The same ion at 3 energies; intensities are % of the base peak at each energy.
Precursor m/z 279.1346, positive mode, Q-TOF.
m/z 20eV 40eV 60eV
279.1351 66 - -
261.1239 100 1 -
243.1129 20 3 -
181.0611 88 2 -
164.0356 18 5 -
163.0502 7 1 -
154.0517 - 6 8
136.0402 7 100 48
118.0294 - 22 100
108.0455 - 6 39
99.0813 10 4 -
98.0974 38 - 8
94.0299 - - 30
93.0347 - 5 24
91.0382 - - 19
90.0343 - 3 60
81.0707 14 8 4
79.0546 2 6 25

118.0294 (C7H4NO+) becomes the base peak at high energy, while 261.1239 (C14H17N2O3+) holds that role at low energy.
How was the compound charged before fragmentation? [M+H]+
Interpreted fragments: 261.1239 C14H17N2O3+; 243.1129 C14H15N2O2+; 181.0611 C8H9N2O3+; 164.0356 C8H6NO3+; 136.0402 C7H6NO2+; 118.0294 C7H4NO+; 108.0455 C6H6NO+; 99.0813 C6H11O+
What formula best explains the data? C14H18N2O4
Which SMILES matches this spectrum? Cc1nc(C(=O)NC2CCOC2(C)C)ccc1C(=O)O
